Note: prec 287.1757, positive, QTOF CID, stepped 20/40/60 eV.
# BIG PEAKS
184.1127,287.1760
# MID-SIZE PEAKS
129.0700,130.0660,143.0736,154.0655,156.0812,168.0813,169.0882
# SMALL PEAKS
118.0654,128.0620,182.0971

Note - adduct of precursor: [M+H]+. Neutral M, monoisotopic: 286.1681. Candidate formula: C17H22N2O2. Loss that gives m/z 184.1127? C4H9NO2. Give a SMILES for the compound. O=C(O)CCCN1CCCCC1c1cc2ccccc2[nH]1. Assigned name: 4-[2-(1H-indol-2-yl)piperidin-1-yl]butanoic acid.
